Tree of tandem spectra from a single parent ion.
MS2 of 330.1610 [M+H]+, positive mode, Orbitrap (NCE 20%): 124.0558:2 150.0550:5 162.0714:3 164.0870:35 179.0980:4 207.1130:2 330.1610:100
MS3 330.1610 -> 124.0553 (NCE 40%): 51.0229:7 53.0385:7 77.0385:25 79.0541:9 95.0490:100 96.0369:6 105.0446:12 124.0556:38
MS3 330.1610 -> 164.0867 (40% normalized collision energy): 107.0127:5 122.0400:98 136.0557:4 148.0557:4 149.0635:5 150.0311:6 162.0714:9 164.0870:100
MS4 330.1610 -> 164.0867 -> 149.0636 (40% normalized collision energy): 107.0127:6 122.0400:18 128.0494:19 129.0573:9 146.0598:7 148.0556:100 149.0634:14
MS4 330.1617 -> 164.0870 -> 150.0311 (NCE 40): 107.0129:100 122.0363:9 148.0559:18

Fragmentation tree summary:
C18H21FN3O2+ -(C11H14N2O2)-> C7H7FN+
C18H21FN3O2+ -(C8H10N2O2)-> C10H11FN+ -(CH3)-> C9H8FN+
What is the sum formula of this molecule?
C18H20FN3O2
Tentative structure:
CCc1cc(C(=O)NC2CCN(c3ccccc3F)C2)cc(=O)[nH]1
